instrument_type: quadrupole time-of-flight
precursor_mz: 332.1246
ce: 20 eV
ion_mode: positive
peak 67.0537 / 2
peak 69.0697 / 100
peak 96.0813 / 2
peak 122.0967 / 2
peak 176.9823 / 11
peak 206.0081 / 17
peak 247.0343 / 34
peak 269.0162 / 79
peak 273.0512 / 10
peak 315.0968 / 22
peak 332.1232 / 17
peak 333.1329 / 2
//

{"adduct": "[M+NH4]+", "precursor_ion": "C14H20F2N3O2S+", "formula": "C14H16F2N2O2S", "rdbe": "7", "smiles": "CC(C1CC1)N(CCC#N)S(=O)(=O)c1cccc(F)c1F"}
